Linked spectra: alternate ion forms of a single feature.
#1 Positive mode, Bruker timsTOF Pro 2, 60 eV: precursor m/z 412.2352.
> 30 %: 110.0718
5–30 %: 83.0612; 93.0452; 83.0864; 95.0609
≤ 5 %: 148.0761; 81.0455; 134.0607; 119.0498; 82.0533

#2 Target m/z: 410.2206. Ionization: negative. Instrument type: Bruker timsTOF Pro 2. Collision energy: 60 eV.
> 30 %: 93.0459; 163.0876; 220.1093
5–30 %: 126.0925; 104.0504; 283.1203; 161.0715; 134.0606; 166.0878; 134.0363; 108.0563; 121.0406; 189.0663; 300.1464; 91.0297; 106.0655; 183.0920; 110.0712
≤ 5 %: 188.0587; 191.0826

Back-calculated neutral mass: 411.2279 from 412.2352 as [M+H]+; 411.2279 from 410.2206 as [M-H]-.
1. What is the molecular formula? C22H29N5O3
2. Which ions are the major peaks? from the [M+H]+ precursor, 110.0718 C5H8N3+; 95.0609 C5H7N2+; 93.0452 C5H5N2+; 83.0864 C6H11+; 83.0612 C4H7N2+
3. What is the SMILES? CNC(=O)c1cccc(CNC(=O)C(Cc2c[nH]cn2)NC(=O)C2CCCCC2)c1
4. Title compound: 3-{[(2S)-2-(cyclohexylformamido)-3-(1H-imidazol-4-yl)propanamido]methyl}-N-methylbenzamide
